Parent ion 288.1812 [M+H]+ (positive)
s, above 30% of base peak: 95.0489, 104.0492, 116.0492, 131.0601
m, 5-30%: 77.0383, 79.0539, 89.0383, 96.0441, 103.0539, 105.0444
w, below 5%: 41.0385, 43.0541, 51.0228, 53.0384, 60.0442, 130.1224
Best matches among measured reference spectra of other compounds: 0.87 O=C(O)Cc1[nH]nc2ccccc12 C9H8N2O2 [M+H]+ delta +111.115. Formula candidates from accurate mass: C15H29NS2 (-0.8 ppm), C15H21N5O (-2.4 ppm), C7H23ClFN9 (-3.4 ppm); 5 CHNOPSFCl formulas within 5 ppm. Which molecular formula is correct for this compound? C15H21N5O. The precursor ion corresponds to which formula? C15H22N5O+. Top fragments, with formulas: 116.0492 C8H6N+, 104.0492 C7H6N+, 96.0441 C5H6NO+, 95.0489 C6H7O+, 77.0383 C6H5+. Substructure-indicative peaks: 77.0383 = phenyl. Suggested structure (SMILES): CCCC(C)CC(=O)NCc1ccc(-c2nn[nH]n2)cc1. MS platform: Orbitrap ID-X. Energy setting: 60% (normalized).
